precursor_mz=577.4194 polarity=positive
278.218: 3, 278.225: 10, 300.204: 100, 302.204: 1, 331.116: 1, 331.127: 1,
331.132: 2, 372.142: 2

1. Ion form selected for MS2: [2M+Na]+
2. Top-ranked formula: C16H27N3O
3. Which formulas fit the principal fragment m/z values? 300.204 C16H27N3NaO+
4. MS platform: Bruker timsTOF Pro 2
5. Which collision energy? 20 eV
6. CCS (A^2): 260.9
